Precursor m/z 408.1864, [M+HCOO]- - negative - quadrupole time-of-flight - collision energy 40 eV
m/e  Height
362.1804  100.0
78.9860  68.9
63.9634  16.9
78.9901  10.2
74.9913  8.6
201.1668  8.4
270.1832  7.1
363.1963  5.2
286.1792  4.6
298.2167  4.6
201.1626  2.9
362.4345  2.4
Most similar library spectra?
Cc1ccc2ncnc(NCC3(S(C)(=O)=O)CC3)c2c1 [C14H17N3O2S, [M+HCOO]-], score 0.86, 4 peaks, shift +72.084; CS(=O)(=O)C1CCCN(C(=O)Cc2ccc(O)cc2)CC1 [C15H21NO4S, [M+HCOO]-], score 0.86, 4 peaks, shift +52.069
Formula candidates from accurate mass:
C10H25ClF3N9 (+2.3 ppm), C18H23F2N5O (+3.1 ppm), C20H29NO3S (+3.8 ppm), C14H26FN5O5 (-9.9 ppm); 38 CHNOPSFCl formulas within 10 ppm
What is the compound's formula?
C20H29NO3S
Substructures:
amide, sulfone, benzene ring
Molecular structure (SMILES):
CC(C)(C)c1ccc(C2(C(=O)NC3CCS(=O)(=O)C3)CCCC2)cc1
